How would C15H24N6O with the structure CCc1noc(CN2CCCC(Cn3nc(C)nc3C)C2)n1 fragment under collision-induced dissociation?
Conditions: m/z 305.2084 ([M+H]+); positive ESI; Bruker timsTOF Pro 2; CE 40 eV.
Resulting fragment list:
82.0658   4 = C5H8N+; 83.0612   23 = C4H7N2+; 95.0735   3 = C6H9N+; 108.0816   2 = C7H10N+; 110.0970   100 = C7H12N+; 136.0878   3 = C7H10N3+; 154.0981   12 = C7H12N3O+; 164.1187   31 = C9H14N3+;
207.1608   54 = C11H19N4+; 208.1560   12
